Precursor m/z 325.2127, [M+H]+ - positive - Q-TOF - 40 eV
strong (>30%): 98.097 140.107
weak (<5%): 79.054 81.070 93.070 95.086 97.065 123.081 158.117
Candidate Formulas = C17H28N2O4 (+1.6 ppm), C15H30F2N2OS (+2.3 ppm), C18H24N6 (-2.5 ppm), C10H25FN8O3 (+6.3 ppm), C15H27F3N2O2 (+9.1 ppm); 23 CHNOPSFCl formulas within 10 ppm
Formula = C17H28N2O4
Precursor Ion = C17H29N2O4+
Rdbe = 5
Smiles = CC(=O)NC1(C(=O)NC2CC(O)C23CCOCC3)CCCCC1
